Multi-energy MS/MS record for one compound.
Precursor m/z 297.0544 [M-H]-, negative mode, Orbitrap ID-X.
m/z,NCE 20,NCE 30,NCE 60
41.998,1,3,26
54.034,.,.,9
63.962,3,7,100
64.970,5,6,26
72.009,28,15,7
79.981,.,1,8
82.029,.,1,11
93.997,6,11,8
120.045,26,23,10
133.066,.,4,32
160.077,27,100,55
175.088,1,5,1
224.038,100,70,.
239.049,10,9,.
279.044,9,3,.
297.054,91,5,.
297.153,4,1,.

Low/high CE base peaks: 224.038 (C10H10NO3S-) / 63.962 (O2S-).
Product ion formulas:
239.049 C10H11N2O3S-, 224.038 C10H10NO3S-, 160.077 C10H10NO-, 133.066 C9H9O-, 120.045 C7H6NO-, 93.997 CH4NO2S-, 82.029 C4H4NO-, 72.009 C2H2NO2-
Suggest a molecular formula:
C12H14N2O5S
Annotated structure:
O=C(O)CNS(=O)(=O)C1CN(C(=O)c2ccccc2)C1
